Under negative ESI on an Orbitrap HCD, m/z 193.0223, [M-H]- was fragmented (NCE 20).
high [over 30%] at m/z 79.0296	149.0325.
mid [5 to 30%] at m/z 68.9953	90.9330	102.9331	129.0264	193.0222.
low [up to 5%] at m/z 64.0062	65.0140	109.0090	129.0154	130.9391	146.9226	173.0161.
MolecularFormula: C6H5F3N2O2. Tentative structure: Cn1nc(C(F)(F)F)cc1C(=O)O.
